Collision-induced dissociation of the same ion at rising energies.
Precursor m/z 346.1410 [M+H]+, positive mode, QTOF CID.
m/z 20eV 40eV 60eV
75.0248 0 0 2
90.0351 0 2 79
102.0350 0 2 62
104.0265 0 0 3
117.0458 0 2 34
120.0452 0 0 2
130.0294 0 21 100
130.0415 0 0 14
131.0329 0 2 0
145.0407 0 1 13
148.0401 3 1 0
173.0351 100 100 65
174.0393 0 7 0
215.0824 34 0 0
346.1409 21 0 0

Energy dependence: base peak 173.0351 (C9H5N2O2+) at low CE -> 130.0294 (C8H4NO+) at high CE.
{"fragments": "215.0824 C12H11N2O2+, 173.0351 C9H5N2O2+, 145.0407 C8H5N2O+, 130.0294 C8H4NO+, 117.0458 C7H5N2+, 102.0350 C7H4N+, 90.0351 C6H4N+", "formula": "C17H19N3O5", "smiles": "CC(C)c1noc(-c2ccccc2C(=O)N2CCOC(C(=O)O)C2)n1"}
